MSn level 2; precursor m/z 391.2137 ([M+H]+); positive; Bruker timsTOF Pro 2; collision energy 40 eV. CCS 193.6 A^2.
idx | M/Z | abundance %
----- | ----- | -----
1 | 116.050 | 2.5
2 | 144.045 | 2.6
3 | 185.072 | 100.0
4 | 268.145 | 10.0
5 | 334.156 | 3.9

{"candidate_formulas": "C23H26N4O2 (+2.2 ppm), C11H30N6O9 (-2.6 ppm), C17H33F3O4S (+3.2 ppm), C12H32ClFN8OS (-7.2 ppm); 75 CHNOPSFCl formulas within 10 ppm", "formula": "C23H26N4O2", "fragments": "334.156 C20H20N3O2+, 268.145 C16H18N3O+, 185.072 C11H9N2O+", "name": "1-(3-methoxyphenyl)-2-methyl-4-(5-methyl-1-phenyl-1H-pyrazole-3-carbonyl)piperazine", "smiles": "COc1cccc(N2CCN(C(=O)c3cc(C)n(-c4ccccc4)n3)CC2C)c1"}
